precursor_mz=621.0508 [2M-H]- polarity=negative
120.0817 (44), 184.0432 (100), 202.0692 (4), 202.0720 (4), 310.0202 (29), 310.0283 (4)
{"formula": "C13H13NO4S2", "smiles": "Cc1cccc(N(C)S(=O)(=O)c2cc(C(=O)O)cs2)c1", "instrument": "Bruker timsTOF Pro 2", "collision_energy": "40 eV", "ccs": "229.7"}
